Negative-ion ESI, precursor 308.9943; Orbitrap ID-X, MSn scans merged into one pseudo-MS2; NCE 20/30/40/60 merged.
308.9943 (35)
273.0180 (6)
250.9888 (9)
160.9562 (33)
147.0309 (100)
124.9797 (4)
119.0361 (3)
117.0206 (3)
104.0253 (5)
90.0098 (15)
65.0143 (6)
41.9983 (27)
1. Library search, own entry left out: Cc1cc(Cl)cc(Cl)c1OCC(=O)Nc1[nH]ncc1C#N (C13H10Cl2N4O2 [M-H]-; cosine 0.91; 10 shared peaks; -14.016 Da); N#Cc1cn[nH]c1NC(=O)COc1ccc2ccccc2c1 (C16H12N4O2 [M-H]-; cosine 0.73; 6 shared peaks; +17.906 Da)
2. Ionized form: [M-H]-
3. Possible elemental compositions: C10H9ClF6S (-0.6 ppm), C12H8Cl2N4O2 (-2.8 ppm), C7H10ClF3N2O4S (+4.5 ppm); 44 CHNOPSFCl formulas within 5 ppm
4. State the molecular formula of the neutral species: C12H8Cl2N4O2
5. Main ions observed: 273.0180 C12H6ClN4O2-; 160.9562 C6H3Cl2O-; 147.0309 C6H3N4O-; 90.0098 C4N3-; 41.9983 CNO-
6. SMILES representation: N#Cc1cn[nH]c1NC(=O)COc1ccc(Cl)cc1Cl
